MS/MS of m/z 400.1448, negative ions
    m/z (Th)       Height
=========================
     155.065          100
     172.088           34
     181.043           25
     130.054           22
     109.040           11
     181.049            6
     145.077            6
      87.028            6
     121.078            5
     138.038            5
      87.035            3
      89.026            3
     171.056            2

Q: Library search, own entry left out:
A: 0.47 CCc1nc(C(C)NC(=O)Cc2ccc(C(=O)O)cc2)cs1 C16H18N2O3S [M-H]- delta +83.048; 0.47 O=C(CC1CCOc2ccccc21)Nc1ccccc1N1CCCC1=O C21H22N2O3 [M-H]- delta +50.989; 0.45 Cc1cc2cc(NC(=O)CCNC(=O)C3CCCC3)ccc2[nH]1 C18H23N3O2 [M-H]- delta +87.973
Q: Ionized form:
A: [M+HCOO]-
Q: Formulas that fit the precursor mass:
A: C18H21N5OS (-0.2 ppm), C13H16F3N9 (-4.2 ppm), C15H19F6N3 (-4.8 ppm), C14H21N5O6 (-7.3 ppm), C13H27FN3O3PS (-8.1 ppm); 55 CHNOPSFCl formulas within 10 ppm
Q: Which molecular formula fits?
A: C18H21N5OS
Q: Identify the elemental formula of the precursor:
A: C19H22N5O3S-
Q: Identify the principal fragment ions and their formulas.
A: 181.043 C8H9N2OS-, 172.088 C10H10N3-, 155.065 C7H11N2S-, 145.077 C9H9N2-, 109.040 C5H5N2O-
Q: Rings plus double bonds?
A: 11
Q: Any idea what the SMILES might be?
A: CCc1nc(C(C)NC(=O)Nc2cnn(-c3ccccc3)c2C)cs1
Q: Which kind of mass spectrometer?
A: Bruker timsTOF Pro 2
Q: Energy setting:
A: 40 eV
Q: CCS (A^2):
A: 207.8
